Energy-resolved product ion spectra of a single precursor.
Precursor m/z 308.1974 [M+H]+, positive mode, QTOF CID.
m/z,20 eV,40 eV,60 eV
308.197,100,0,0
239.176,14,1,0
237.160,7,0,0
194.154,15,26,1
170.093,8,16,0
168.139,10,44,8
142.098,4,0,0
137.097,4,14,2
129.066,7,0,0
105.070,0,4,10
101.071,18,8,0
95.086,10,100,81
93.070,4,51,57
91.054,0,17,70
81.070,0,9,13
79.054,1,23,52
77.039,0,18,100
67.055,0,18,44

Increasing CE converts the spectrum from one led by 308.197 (C16H26N3O3+) to one led by 77.039 (C6H5+).
formula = C16H25N3O3
smiles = c1(C)noc(COC2CN(C3CCCC34CCOCC4)C2)n1
